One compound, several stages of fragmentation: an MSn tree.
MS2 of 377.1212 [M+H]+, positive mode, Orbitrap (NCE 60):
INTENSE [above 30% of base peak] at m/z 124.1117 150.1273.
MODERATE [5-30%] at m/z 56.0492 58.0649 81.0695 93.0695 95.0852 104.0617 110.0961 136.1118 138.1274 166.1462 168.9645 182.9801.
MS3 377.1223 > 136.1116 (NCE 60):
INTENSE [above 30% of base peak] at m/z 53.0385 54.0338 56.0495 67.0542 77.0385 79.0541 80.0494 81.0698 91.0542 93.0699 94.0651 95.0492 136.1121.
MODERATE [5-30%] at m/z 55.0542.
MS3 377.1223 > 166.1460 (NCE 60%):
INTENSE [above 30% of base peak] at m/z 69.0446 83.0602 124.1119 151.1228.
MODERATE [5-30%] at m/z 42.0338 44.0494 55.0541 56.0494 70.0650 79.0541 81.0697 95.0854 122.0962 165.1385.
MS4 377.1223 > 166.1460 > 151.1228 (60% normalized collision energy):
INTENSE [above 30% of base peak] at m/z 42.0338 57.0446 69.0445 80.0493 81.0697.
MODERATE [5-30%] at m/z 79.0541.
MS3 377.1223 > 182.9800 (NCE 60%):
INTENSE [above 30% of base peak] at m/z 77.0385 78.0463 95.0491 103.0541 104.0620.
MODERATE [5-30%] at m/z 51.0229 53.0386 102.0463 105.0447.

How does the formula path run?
C19H26BrN2O+ -(C10H12BrNO)-> C9H14N+
C19H26BrN2O+ -(C9H8BrO)-> C10H18N2+ -(CH3)-> C9H15N2+
C19H26BrN2O+ -(C11H18N2O)-> C8H8Br+
1. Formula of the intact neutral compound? C19H25BrN2O
2. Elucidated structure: O=C(CCc1ccccc1Br)N1CC(N2CC3CCCC3C2)C1
